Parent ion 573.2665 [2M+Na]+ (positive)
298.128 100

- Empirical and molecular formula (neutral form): C13H17N5O2
- Main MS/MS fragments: 298.128 C13H17N5NaO2+
- How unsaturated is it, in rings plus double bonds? 8
- Which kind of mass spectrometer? Bruker timsTOF Pro 2
- Collision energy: 20 eV
- Collision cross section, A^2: 246.4
